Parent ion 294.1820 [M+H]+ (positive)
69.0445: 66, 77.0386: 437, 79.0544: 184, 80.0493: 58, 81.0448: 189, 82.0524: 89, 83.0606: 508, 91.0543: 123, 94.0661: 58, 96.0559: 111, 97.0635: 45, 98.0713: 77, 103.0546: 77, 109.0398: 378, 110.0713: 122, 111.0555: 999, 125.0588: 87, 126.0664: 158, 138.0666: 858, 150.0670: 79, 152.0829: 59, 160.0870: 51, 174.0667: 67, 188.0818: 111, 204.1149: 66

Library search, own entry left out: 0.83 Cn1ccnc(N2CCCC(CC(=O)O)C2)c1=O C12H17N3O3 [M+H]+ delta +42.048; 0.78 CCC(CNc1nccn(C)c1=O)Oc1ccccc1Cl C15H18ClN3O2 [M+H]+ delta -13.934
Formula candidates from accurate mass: C12H24FN3O4 (-1.2 ppm), C15H23N3O3 (+2.7 ppm), C15H26ClF2N (+8.7 ppm); 14 CHNOPSFCl formulas within 10 ppm
Q: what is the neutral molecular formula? C15H23N3O3
Which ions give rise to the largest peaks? 138.0666 C6H8N3O+, 111.0555 C5H7N2O+, 83.0606 C4H7N2+
Inferred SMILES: CCOC1CC(O)C12CCN(c1nccn(C)c1=O)CC2
Name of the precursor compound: 3-{1-ethoxy-3-hydroxy-7-azaspiro[3.5]nonan-7-yl}-1-methyl-1,2-dihydropyrazin-2-one
Which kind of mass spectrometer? Bruker timsTOF Pro 2
Which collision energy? 60 eV
Collision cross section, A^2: 168.8
